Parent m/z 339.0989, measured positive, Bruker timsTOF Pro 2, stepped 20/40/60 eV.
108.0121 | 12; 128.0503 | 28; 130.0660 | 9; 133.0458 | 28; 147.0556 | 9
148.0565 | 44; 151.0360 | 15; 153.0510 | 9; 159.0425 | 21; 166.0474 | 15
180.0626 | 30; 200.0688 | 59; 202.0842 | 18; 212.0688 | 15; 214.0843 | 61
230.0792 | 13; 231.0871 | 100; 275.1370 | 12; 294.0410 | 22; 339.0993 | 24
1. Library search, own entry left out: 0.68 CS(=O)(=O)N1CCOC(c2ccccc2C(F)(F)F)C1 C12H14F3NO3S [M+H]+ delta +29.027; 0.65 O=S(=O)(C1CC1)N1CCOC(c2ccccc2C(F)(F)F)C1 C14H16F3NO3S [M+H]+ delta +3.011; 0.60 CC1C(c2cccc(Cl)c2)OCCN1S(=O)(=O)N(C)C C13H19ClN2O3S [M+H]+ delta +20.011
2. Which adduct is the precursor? [M+H]+
3. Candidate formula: C13H17F3N2O3S
4. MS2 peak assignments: 294.0410 C11H11F3NO3S+; 230.0792 C11H11F3NO+; 214.0843 C11H11F3N+; 212.0688 C11H9F3N+; 202.0842 C10H11F3N+; 200.0688 C10H9F3N+; 159.0425 C8H6F3+; 108.0121 C2H6NO2S+
5. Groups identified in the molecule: sulfonamide; benzene ring; morpholine; trifluoromethyl
6. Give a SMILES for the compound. CN(C)S(=O)(=O)N1CCOC(c2ccccc2C(F)(F)F)C1
